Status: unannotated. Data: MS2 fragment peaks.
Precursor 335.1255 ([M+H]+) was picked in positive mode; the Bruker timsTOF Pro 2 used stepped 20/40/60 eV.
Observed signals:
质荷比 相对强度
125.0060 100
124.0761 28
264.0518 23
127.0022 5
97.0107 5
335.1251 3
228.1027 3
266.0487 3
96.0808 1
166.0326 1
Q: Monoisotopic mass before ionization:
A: 334.1174
Q: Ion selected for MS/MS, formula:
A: C17H23N2OS2+
Q: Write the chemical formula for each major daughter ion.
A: 264.0518 C13H14NOS2+; 125.0060 C6H5OS+; 97.0107 C5H5S+
Q: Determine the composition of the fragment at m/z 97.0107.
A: C5H5S+
Q: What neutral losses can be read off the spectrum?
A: C4H9N (pyrrolidine) to 264.0518
Q: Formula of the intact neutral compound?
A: C17H22N2OS2
Q: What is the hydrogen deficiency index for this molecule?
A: 8
Q: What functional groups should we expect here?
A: amide; tertiary amine; pyrrolidine; thiophene
Q: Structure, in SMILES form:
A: Cc1ccc(C(=O)NC(C)C(c2cccs2)N2CCCC2)s1
